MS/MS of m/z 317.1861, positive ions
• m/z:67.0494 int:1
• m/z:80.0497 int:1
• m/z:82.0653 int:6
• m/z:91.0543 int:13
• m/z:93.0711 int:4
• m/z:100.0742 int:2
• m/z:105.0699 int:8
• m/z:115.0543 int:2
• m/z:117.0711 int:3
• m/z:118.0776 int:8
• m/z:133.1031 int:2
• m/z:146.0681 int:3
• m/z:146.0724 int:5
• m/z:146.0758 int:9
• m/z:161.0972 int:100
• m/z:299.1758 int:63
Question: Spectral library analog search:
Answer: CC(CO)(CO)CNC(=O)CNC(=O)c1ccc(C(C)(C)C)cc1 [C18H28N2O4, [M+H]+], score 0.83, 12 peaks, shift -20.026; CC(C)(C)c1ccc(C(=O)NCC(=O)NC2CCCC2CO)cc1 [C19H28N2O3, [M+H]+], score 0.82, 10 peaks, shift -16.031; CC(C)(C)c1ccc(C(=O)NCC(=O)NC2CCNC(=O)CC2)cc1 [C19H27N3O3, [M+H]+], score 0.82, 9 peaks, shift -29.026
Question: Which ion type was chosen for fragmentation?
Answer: [M+H]+
Question: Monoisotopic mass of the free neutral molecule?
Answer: 316.1787
Question: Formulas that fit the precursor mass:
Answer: C18H24N2O3 (+0.4 ppm), C11H24N8OS (-1.8 ppm), C13H27F3N2OS (-2.5 ppm), C16H29O4P (-4.8 ppm); 24 CHNOPSFCl formulas within 10 ppm
Question: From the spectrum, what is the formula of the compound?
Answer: C18H24N2O3
Question: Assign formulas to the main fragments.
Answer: 299.1758 C18H23N2O2+; 161.0972 C11H13O+; 146.0724 C10H10O+; 118.0776 C9H10+; 117.0711 C9H9+; 82.0653 C5H8N+
Question: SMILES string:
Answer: C(O)C(CC#C)NC(=O)CNC(=O)c1ccc(C(C)(C)C)cc1
Question: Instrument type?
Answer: Bruker timsTOF Pro 2
Question: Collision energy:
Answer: 20/40/60 eV combined
Question: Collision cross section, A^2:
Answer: 185.2
